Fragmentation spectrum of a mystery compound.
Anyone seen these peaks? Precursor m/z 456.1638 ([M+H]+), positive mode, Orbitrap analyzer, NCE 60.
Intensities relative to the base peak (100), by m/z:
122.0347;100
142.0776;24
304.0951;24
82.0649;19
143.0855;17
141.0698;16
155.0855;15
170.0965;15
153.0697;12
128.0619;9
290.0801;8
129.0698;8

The [M+H]+ assignment implies a neutral mass of 456.1638 - 1.0073 = 455.1565 Da.
Candidates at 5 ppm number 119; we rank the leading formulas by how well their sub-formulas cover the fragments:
C17H22FN7O7 +0.1 ppm, 100%
C21H25N7OS2 +0.7 ppm, 100%
C23H20F3N5O2 -0.8 ppm, 100%
C18H26N5O7P -1.0 ppm, 100%
Candidates C23H20F3N5O2 and C17H22FN7O7 explain the spectrum equally; C23H20F3N5O2 is correct (-0.8 ppm, RDBE 15).
Annotated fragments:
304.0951 C17H13F3NO+, loss of C6H8N4O
290.0801 C16H11F3NO+, loss of C7H10N4O
170.0965 C12H12N+, loss of C11H9F3N4O2
155.0855 C12H11+, loss of C11H10F3N5O2
153.0697 C12H9+, loss of C11H12F3N5O2
143.0855 C11H11+, loss of C12H10F3N5O2
141.0698 C11H9+, loss of C12H12F3N5O2
122.0347 C5H4N3O+, loss of C18H17F3N2O
82.0649 C5H8N+, loss of C18H13F3N4O2
Q: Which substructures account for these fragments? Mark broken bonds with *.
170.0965 *c1cccc(C=C2CCN(*)CC2)c1
122.0347 *C(=O)Nc1cccnn1
What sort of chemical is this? Organic oxygen compounds > Organooxygen compounds > Ethers
Answer: C23H20F3N5O2, O=C(Nc1cccnn1)N1CCC(=Cc2cccc(Oc3ccc(C(F)(F)F)cn3)c2)CC1
